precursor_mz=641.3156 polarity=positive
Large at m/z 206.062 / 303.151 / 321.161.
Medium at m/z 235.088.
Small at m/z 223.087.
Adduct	[2M+H]+
Formula	C17H21FN2O3
Fragments	321.161 C17H22FN2O3+; 303.151 C17H20FN2O2+; 235.088 C12H12FN2O2+; 223.087 C14H11N2O+; 206.062 C11H9FNO2+
Smiles	CC1(O)CCN(C(=O)c2cc(N3CCCC3=O)ccc2F)CC1
Instrument	Bruker timsTOF Pro 2
Collision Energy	20/40/60 eV combined
Ccs	243.0
